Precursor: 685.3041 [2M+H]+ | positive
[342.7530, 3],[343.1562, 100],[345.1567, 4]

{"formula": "C18H19FN4O2", "precursor_ion": "C36H39F2N8O4+", "fragments": "343.1562 C18H20FN4O2+", "instrument": "Bruker timsTOF Pro 2", "collision_energy": "40 eV", "ccs": "243.6"}
